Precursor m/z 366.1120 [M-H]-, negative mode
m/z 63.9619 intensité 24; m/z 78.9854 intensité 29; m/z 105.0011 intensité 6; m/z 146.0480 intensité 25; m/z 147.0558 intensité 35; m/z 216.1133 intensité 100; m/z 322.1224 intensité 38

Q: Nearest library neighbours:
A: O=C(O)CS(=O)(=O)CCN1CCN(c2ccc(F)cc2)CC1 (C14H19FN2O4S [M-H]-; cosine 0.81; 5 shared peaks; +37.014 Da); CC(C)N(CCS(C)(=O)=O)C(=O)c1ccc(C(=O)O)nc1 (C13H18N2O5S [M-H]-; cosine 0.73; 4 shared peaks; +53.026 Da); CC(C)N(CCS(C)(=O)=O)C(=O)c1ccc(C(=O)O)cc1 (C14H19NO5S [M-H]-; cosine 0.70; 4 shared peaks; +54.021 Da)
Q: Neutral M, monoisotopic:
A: 367.1202
Q: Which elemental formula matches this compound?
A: C16H21N3O5S
Q: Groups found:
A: carboxylic acid; sulfone; tertiary amine; benzene ring; piperazine
Q: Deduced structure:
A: Cc1ccc2oc(N3CCN(CCS(=O)(=O)CC(=O)O)CC3)nc2c1
Q: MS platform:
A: Orbitrap ID-X
Q: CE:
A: stepped or merged NCE 15/20/60
